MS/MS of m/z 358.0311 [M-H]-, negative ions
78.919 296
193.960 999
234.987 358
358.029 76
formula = C15H14BrN5O
fragments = 234.987 C10H8BrN2-; 78.919 Br-
diagnostic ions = 78.919 = bromide
groups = amide; benzene ring; pyrazole; aryl bromide
smiles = Cc1cc(C(=O)Nc2ccn(C)n2)nn1-c1ccc(Br)cc1
instrument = Bruker timsTOF Pro 2
collision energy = 20/40/60 eV combined
ccs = 182.3
